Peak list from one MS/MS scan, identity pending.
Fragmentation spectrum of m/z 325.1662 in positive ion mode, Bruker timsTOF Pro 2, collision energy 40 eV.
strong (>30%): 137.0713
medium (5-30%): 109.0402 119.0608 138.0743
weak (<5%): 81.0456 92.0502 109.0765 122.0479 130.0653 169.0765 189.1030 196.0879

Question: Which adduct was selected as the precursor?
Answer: [M+H]+
Question: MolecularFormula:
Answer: C18H20N4O2
Question: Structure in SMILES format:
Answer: CC(C)c1[nH]ncc1C(=O)N1CCOC(c2cccc(C#N)c2)C1
